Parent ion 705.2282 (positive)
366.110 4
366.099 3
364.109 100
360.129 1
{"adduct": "[2M+Na]+", "neutral_mass": "341.1198", "formula": "C18H19N3O2S", "instrument": "Bruker timsTOF Pro 2", "collision_energy": "20 eV", "ccs": "253.7"}
